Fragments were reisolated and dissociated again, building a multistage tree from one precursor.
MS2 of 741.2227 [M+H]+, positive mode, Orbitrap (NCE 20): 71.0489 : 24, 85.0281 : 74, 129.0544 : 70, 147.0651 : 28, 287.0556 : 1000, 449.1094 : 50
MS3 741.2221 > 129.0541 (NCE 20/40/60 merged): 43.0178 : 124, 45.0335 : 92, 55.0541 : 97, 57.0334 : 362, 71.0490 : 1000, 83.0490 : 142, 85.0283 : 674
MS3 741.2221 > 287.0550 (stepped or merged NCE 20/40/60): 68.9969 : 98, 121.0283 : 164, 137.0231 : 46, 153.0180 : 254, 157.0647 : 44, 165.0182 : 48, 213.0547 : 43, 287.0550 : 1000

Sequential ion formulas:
C33H41O19+ -(C27H32O16)-> C6H9O3+
C33H41O19+ -(C18H30O13)-> C15H11O6+
Give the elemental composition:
C33H40O19
Compound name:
Clitorin
Predicted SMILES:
OC1C(COC2OC(C)C(O)C(O)C2O)OC(Oc2c(-c3ccc(O)cc3)oc3cc(O)cc(O)c3c2=O)C(OC2OC(C)C(O)C(O)C2O)C1O
